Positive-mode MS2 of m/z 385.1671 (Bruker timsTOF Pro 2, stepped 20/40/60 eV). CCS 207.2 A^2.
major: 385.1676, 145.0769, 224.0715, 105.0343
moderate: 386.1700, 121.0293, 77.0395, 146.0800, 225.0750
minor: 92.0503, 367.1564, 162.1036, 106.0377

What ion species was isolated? [M+H]+. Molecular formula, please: C23H20N4O2. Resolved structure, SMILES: O=C(NCCc1nc2ccccc2[nH]1)c1ccc(NC(=O)c2ccccc2)cc1. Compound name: 4-benzamido-N-[2-(1H-1,3-benzodiazol-2-yl)ethyl]benzamide.
